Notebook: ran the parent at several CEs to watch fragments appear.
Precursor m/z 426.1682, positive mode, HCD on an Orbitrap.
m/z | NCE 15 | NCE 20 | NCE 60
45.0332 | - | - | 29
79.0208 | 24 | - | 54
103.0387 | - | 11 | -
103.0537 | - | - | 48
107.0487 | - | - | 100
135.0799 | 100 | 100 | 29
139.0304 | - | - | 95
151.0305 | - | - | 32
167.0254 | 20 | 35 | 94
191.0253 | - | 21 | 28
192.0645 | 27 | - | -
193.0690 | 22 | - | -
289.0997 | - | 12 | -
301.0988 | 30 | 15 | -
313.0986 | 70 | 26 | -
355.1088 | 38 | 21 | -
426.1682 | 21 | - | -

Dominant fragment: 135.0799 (C9H11O+) at low energy, 107.0487 (C7H7O+) at high energy.
{"adduct": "[M+NH4]+", "fragments": "355.1088 C21H20ClO3+; 313.0986 C19H18ClO2+; 301.0988 C18H18ClO2+; 289.0997 C17H18ClO2+; 191.0253 C11H8ClO+; 167.0254 C9H8ClO+; 151.0305 C9H8Cl+; 139.0304 C8H8Cl+", "formula": "C21H25ClO6", "smiles": "CCOc1ccc(Cc2cc(C3OC(CO)C(O)C(O)C3O)ccc2Cl)cc1", "name": "Dapagliflozin"}
